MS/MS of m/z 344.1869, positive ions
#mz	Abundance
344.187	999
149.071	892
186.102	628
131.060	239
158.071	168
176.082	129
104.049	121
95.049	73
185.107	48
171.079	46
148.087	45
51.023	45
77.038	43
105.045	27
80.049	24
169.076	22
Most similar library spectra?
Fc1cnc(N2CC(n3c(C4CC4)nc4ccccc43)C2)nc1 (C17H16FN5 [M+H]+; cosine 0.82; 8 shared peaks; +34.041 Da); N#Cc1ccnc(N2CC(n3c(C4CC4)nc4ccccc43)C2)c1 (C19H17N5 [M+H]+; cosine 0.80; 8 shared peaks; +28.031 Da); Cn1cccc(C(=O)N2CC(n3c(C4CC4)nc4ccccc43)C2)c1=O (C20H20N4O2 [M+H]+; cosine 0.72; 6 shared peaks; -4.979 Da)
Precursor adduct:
[M+H]+
Formula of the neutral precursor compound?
C21H21N5
Key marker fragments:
77.038 = phenyl
What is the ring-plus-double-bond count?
14
Predicted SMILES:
Cc1cc(C)c(C#N)c(N2CC(n3c(C4CC4)nc4ccccc43)C2)n1
Instrument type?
Orbitrap ID-X, MSn scans merged into one pseudo-MS2
CE:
NCE 20/40/45/60 merged
